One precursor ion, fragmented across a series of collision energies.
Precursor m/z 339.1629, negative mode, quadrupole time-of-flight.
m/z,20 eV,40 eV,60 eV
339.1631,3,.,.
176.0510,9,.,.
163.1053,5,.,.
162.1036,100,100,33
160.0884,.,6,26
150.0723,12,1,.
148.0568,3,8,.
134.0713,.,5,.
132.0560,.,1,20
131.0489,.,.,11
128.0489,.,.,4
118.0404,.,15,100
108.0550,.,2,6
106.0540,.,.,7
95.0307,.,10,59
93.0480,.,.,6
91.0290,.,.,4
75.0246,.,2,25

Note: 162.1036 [C9H12N3-] is the top peak at low CE, replaced by 118.0404 [C6H4N3-] once the energy is high.
{"adduct": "[M-H]-", "fragments": "162.1036 C9H12N3-; 160.0884 C9H10N3-; 150.0723 C9H9FN-; 132.0560 C7H6N3-; 118.0404 C6H4N3-; 95.0307 C6H4F-; 75.0246 C6H3-", "formula": "C19H21FN4O", "smiles": "O=C(Nc1cccnc1N1CCCC1)NC1CC1c1cccc(F)c1", "name": "3-[(1R,2S)-2-(3-fluorophenyl)cyclopropyl]-1-[2-(pyrrolidin-1-yl)pyridin-3-yl]urea"}
